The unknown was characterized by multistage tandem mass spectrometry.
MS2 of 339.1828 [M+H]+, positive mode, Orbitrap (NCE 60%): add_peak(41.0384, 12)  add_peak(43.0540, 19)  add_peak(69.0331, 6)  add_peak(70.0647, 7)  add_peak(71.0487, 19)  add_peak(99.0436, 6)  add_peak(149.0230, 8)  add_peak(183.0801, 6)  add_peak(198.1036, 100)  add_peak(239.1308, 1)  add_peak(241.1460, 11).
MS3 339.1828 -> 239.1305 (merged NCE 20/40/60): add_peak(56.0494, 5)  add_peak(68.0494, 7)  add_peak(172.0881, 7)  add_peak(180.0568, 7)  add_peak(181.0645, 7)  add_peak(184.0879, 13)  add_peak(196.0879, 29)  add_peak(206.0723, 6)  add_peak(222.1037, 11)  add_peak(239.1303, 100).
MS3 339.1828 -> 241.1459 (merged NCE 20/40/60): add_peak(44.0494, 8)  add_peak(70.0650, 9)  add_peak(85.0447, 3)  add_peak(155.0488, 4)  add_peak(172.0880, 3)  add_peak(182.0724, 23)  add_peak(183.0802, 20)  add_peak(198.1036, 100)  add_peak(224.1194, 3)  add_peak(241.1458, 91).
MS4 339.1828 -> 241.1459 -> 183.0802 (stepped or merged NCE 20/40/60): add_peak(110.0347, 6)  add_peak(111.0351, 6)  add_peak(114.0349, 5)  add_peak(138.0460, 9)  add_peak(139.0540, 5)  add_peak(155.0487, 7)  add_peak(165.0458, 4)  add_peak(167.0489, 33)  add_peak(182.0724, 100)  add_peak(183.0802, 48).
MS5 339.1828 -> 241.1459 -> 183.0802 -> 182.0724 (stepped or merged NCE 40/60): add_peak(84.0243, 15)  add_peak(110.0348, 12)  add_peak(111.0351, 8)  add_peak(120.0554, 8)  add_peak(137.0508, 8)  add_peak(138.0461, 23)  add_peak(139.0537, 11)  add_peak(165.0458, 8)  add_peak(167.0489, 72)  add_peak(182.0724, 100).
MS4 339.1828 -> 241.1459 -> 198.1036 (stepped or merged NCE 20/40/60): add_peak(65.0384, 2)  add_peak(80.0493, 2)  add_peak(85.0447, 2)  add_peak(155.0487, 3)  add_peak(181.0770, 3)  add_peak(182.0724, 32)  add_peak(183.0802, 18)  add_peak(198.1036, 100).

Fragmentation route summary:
C16H24FN4O3+ -(C5H8O2)-> C11H16FN4O+
C16H24FN4O3+ -(C5H6O2)-> C11H18FN4O+ -(C3H8N)-> C8H10FN3O+ -(H)-> C8H9FN3O+
C16H24FN4O3+ -(C5H6O2)-> C11H18FN4O+ -(C2H5N)-> C9H13FN3O+
formula	C16H23FN4O3
smiles	CC(C)c1nc(N2CCN(C(=O)C3CCOC3)CC2)[nH]c(=O)c1F
name	5-fluoro-2-[4-(oxolane-3-carbonyl)piperazin-1-yl]-6-(propan-2-yl)-3,4-dihydropyrimidin-4-one
